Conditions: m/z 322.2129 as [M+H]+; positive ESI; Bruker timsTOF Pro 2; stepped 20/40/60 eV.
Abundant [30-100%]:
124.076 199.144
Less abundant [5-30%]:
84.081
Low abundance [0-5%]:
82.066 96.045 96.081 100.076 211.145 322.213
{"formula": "C17H27N3O3", "smiles": "CCc1nc(C)c(CN2CCCCC2C(=O)N2CCOCC2)o1"}
